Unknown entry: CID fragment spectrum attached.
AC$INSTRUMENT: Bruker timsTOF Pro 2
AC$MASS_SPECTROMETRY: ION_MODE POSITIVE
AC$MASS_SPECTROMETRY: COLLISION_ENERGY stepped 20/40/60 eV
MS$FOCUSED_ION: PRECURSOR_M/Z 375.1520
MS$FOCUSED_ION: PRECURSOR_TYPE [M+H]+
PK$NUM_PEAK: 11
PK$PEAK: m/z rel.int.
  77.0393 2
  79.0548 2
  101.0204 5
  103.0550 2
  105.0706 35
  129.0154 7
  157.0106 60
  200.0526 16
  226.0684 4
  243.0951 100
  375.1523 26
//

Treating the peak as [M+H]+ leaves a neutral of 375.1520 - 1.0073 = 374.1447 Da.
Even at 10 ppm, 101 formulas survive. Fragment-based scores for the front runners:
C15H18N8O4 -1.0 ppm, 100%
C20H20F2N2O3 +1.4 ppm, 100%
C14H22N4O8 +2.6 ppm, 100%
Coverage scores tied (C20H20F2N2O3, C15H18N8O4); formula set to C20H20F2N2O3 (+1.4 ppm, RDBE 11).
Identify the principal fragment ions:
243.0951 C11H13F2N2O2+, loss of C9H8O
226.0684 C11H10F2NO2+, loss of C9H11NO
200.0526 C9H8F2NO2+, loss of C11H13NO
157.0106 C7H3F2O2+, loss of C13H18N2O
129.0154 C6H3F2O+, loss of C14H18N2O2
101.0204 C5H3F2+, loss of C15H18N2O3
Correct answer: Cc1ccc(CC(=O)N2CCN(C(=O)c3c(F)ccc(O)c3F)CC2)cc1 with formula C20H20F2N2O3
